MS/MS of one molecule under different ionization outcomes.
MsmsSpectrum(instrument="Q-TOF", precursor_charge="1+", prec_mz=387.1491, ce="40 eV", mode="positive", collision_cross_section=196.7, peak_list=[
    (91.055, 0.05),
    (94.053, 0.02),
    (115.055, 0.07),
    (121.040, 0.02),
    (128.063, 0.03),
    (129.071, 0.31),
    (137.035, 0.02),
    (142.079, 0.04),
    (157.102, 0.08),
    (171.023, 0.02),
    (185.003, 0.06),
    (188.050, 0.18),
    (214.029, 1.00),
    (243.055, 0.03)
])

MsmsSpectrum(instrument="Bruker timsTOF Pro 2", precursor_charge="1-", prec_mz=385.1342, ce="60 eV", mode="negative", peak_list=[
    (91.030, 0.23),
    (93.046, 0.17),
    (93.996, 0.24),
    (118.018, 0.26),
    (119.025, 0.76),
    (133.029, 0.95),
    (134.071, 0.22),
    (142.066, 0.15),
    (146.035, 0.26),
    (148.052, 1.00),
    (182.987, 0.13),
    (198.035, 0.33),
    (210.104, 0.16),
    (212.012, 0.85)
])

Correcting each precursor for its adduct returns 386.1418 from 387.1491 as [M+H]+; 386.1415 from 385.1342 as [M-H]-.
What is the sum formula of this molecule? C19H22N4O3S
For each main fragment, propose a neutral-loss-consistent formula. from the [M+H]+ precursor, 185.003 C6H5N2O3S+; 157.102 C12H13+; 129.071 C10H9+; 115.055 C9H7+; 91.055 C7H7+
Write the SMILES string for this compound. O=S(=O)(NC)c1ccc(NC(=O)N2CC3(CCC3)C2c2ccccc2)nc1
Any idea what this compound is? N-[5-(methylsulfamoyl)pyridin-2-yl]-1-phenyl-2-azaspiro[3.3]heptane-2-carboxamide
